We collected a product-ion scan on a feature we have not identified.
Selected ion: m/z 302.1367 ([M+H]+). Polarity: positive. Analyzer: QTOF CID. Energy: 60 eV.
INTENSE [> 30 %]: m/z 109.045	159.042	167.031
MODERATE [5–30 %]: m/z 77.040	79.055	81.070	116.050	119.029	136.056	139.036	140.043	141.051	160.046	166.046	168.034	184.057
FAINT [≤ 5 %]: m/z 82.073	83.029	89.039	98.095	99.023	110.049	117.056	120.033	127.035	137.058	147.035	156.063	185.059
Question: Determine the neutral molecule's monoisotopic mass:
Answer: 301.1290
Question: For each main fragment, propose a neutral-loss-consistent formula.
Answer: 159.042 C8H6F3+; 119.029 C8H4F+; 109.045 C7H6F+; 81.070 C6H9+; 79.055 C6H7+
Question: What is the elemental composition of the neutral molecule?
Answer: C15H18F3NO2
Question: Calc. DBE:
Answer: 6
Question: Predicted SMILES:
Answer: O=C(Cc1cccc(C(F)(F)F)c1)NC1CCC(O)CC1
Question: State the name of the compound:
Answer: N-(4-hydroxycyclohexyl)-2-[3-(trifluoromethyl)phenyl]acetamide
